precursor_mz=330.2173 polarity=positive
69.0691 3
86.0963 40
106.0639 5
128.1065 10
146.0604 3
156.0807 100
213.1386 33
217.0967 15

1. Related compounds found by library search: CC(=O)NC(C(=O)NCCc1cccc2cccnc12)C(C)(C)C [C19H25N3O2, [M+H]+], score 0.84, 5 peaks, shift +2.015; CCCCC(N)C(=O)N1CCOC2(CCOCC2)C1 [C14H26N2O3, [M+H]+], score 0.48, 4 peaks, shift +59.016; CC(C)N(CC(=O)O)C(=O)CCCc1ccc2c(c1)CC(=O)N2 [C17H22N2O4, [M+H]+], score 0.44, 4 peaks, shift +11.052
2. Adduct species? [M+H]+
3. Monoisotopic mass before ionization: 329.2103
4. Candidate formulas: C19H27N3O2 (-0.9 ppm), C17H32NO3P (-5.9 ppm), C13H29F2N3O4 (-7.9 ppm); 18 CHNOPSFCl formulas within 10 ppm
5. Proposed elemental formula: C19H27N3O2
6. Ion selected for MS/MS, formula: C19H28N3O2+
7. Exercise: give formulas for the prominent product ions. 217.0967 C12H13N2O2+, 213.1386 C14H17N2+, 156.0807 C11H10N+, 106.0639 C7H8N+, 86.0963 C5H12N+, 69.0691 C5H9+
8. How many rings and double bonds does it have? 8
9. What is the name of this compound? 2-{4-[(3-cyanocyclohexyl)amino]phenyl}-N-(1-hydroxybutan-2-yl)acetamide
10. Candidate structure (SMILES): CCC(CO)NC(=O)Cc1ccc(NC2CCCC(C#N)C2)cc1
11. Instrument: Bruker timsTOF Pro 2
12. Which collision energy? 40 eV
13. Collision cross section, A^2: 181.0
